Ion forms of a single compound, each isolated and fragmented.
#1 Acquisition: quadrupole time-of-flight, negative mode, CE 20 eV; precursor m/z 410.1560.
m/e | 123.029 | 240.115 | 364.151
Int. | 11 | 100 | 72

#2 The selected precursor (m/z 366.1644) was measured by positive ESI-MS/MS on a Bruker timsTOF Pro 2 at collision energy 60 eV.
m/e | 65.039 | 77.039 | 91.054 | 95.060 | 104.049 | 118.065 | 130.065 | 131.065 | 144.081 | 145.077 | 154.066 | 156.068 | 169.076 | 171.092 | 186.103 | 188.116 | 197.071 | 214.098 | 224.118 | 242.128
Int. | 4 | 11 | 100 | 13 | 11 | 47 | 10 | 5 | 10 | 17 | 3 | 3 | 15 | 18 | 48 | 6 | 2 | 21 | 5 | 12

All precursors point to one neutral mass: 365.1578 from 410.1560 as [M+HCOO]-, 365.1571 from 366.1644 as [M+H]+.
Question: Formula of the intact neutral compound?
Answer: C21H23N3OS
Question: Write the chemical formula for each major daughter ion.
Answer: from the [M+HCOO]- precursor, 364.151 C21H22N3OS-, 240.115 C14H14N3O-, 123.029 C7H7S-
Question: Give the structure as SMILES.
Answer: Cc1nn(-c2ccccc2)c(C)c1NC(=O)CCSCc1ccccc1
